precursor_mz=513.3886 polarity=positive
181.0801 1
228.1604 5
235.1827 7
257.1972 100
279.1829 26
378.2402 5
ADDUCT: [2M+H]+
FORMULA: C12H24N4O2
PRECURSOR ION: C24H49N8O4+
INSTRUMENT: Bruker timsTOF Pro 2
COLLISION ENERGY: 20 eV
CCS: 218.7
